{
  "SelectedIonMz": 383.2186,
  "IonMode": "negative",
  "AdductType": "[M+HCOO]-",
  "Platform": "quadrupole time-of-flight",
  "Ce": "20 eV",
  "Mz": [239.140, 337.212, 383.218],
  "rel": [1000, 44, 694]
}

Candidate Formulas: C18H30N2O4 (-0.5 ppm), C19H26N6 (-4.4 ppm), C18H33ClF2O (+4.7 ppm); 23 CHNOPSFCl formulas within 10 ppm
Formula: C18H30N2O4
Smiles: NC(=O)C1CCOC1C1CCN(C(=O)CC2(O)CCCCC2)CC1
